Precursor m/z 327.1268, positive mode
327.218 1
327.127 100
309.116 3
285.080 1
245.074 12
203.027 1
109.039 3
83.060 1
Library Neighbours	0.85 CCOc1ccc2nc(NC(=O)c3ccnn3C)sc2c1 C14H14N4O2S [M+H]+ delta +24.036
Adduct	[M+H]+
Neutral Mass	326.1201
Formula	C17H18N4OS
Fragments	245.074 C13H13N2OS+, 109.039 C5H5N2O+
Groups	amide, benzene ring, pyrazole, thiazole
Smiles	c1cc(C(C)C)ccc1-c1csc(NC(=O)c2ccnn2C)n1
Instrument	Orbitrap ID-X
Collision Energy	20% (normalized)
